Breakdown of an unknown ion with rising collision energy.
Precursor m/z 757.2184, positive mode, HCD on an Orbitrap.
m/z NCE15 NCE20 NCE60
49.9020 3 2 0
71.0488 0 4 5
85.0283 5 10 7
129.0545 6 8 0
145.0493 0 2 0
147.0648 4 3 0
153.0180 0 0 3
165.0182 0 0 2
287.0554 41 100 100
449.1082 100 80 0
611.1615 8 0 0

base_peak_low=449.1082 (C21H21O11+); base_peak_high=287.0554 (C15H11O6+)
- Precursor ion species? [M+H]+
- Formula: C33H40O20
- Name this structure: Kaempferol 3-O-neohesperidoside 7-O-glucoside
- Give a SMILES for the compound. CC1OC(OC2C(Oc3c(-c4ccc(O)cc4)oc4cc(OC5OC(CO)C(O)C(O)C5O)cc(O)c4c3=O)OC(CO)C(O)C2O)C(O)C(O)C1O
